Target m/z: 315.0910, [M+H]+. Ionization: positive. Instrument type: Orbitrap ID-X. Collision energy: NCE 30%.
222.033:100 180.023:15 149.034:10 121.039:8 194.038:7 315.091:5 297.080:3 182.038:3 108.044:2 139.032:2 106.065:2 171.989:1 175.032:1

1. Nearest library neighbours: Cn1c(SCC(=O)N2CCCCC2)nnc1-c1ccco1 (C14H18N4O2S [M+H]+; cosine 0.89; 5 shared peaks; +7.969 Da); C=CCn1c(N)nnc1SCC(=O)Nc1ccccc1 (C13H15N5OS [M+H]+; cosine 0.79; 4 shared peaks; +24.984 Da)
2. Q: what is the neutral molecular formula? C15H14N4O2S
3. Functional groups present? amide, thioether, benzene ring, furan
4. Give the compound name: 2-{[5-(furan-2-yl)-4-methyl-4H-1,2,4-triazol-3-yl]sulfanyl}-N-phenylacetamide
5. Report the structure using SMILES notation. Cn1c(SCC(=O)Nc2ccccc2)nnc1-c1ccco1
